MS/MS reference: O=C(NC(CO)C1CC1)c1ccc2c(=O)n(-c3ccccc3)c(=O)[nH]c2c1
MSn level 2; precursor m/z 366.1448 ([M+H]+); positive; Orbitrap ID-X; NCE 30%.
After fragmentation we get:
265.0605 1.000 [C15H9N2O3+]; 282.0873 0.893 [C15H12N3O3+]; 67.0539 0.538 [C5H7+]; 239.0813 0.146 [C14H11N2O2+]; 57.0696 0.109 [C4H9+]; 163.0499 0.103 [C8H7N2O2+]; 43.0177 0.078 [C2H3O+]; 366.1441 0.076 [C20H20N3O4+]; 189.0293 0.065 [C9H5N2O3+]; 84.0804 0.061 [C5H10N+]; 120.0439 0.060; 107.0487 0.053; 273.0868 0.038 [C14H13N2O4+]; 85.0645 0.036 [C5H9O+]; 264.0771 0.031 [C15H10N3O2+]; 348.1344 0.024 [C20H18N3O3+]; 237.0660 0.022 [C14H9N2O2+]; 146.0232 0.021 [C8H4NO2+]
